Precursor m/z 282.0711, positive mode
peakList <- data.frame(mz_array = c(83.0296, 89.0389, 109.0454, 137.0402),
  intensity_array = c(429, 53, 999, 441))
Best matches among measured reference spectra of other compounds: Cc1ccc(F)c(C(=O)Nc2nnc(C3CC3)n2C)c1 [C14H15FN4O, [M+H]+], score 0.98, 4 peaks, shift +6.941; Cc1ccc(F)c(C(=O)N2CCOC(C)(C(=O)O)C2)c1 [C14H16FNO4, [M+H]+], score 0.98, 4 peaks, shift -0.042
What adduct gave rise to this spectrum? [M+H]+
Which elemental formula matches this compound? C12H12FN3O2S
Main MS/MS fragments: 137.0402 C8H6FO+, 109.0454 C7H6F+, 89.0389 C7H5+
Tentative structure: COCc1nsc(NC(=O)c2cc(C)ccc2F)n1
Which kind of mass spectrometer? Bruker timsTOF Pro 2
Collision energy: 60 eV
CCS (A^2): 157.7
